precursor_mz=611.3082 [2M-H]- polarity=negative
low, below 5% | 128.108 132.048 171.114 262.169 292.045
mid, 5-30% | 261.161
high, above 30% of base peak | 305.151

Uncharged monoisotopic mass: 306.1580. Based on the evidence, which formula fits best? C16H22N2O4. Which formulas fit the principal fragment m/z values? 305.151 C16H21N2O4-, 261.161 C15H21N2O2-, 171.114 C8H15N2O2-. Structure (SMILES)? CCCC1CN(C(=O)NCc2ccc(C(=O)O)cc2)CCO1. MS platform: Bruker timsTOF Pro 2. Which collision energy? 20/40/60 eV combined. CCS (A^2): 253.2.
